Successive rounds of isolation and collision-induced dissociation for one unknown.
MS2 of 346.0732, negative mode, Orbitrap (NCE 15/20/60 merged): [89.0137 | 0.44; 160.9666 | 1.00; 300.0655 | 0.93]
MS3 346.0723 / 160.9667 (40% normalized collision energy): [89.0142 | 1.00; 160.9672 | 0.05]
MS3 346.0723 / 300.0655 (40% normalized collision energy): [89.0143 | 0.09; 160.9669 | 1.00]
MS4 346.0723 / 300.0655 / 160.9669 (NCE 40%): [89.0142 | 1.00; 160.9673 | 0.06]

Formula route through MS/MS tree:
C14H18Cl2N3O3-, minus C9H15NO3 gives C5H3Cl2N2-
C14H18Cl2N3O3-, minus CH2O2 gives C13H16Cl2N3O-, minus C8H13NO gives C5H3Cl2N2-
What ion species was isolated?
[M+HCOO]-
What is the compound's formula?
C13H17Cl2N3O
Structure, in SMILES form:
O=C(Nc1cc(Cl)nc(Cl)c1)NC1CCCCCC1
